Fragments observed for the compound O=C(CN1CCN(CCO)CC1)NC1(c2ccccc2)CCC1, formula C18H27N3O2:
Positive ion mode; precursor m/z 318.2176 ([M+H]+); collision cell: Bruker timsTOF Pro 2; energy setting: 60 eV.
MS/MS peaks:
Large (> 30 %)	91.0545 / 103.0545
Medium (5–30 %)	70.0658 / 77.0390 / 98.0837 / 100.0762 / 115.0546 / 116.0626 / 128.0623 / 129.0703 / 131.0861 / 143.1185
CCS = 174.7
